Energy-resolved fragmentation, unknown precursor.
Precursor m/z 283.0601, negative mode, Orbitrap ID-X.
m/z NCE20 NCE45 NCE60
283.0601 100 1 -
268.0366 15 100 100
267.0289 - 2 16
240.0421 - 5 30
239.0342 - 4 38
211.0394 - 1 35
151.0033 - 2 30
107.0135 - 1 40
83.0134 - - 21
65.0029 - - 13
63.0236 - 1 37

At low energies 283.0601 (C16H11O5-) dominates the spectrum; 268.0366 (C15H8O5-) does so at high energies.
Question: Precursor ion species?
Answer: [M-H]-
Question: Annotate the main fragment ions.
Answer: 268.0366 C15H8O5-, 267.0289 C15H7O5-, 240.0421 C14H8O4-, 239.0342 C14H7O4-, 151.0033 C7H3O4-, 63.0236 C5H3-
Question: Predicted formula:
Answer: C16H12O5
Question: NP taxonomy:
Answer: Shikimates and Phenylpropanoids; Flavonoids
Question: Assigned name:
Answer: acacetin
Question: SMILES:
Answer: COc1ccc(-c2cc(=O)c3c(O)cc(O)cc3o2)cc1
